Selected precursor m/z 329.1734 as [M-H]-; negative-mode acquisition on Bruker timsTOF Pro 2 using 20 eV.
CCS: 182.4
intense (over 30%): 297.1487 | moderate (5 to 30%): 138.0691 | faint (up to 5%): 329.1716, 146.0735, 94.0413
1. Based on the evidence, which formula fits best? C16H22N6O2
2. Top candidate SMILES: COC1CC(CNC(=O)Cn2cncc2C)N(c2ccncn2)C1
